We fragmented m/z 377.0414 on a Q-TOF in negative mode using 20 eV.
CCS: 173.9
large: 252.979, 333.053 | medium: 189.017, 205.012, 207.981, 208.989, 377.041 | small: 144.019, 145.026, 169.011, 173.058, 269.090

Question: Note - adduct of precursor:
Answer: [M-H]-
Question: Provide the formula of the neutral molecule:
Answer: C14H13F3N2O5S
Question: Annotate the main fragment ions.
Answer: 333.053 C13H12F3N2O3S-, 252.979 C8H4F3O4S-, 208.989 C7H4F3O2S-, 207.981 C7H3F3O2S-, 189.017 C8H4F3O2-, 169.011 C8H3F2O2-
Question: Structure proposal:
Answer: CCc1onc(C)c1NS(=O)(=O)c1ccc(C(=O)O)c(C(F)(F)F)c1
